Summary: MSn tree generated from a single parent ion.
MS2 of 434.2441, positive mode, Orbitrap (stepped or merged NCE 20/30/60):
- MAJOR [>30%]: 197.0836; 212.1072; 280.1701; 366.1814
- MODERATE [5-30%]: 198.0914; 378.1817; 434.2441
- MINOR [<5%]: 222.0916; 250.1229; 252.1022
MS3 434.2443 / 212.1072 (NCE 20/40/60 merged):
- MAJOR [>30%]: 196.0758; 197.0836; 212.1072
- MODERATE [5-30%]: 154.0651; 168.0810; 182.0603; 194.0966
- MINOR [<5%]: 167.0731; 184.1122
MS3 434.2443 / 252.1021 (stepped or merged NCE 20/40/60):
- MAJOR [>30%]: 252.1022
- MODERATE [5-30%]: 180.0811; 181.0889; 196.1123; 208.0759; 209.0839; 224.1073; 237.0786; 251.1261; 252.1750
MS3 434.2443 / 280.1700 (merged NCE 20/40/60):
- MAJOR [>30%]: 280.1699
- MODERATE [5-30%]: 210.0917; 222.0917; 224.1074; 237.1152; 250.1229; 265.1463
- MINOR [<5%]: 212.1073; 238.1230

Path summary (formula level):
C26H32N3O3+, minus C12H18N2O2 gives C14H14NO+
C26H32N3O3+, minus C10H18N2O gives C16H14NO2+
C26H32N3O3+, minus C7H10N2O2 gives C19H22NO+
Question: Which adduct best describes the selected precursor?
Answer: [M+H]+
Question: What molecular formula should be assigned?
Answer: C26H31N3O3
Question: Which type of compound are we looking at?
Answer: 1-benzopyrans
Question: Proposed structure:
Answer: C=CC(C)(C)c1[nH]c2cc3c(cc2c1CC1NC(=O)C2CCCN2C1=O)C=CC(C)(C)O3
Question: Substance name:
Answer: Asperversiamide F
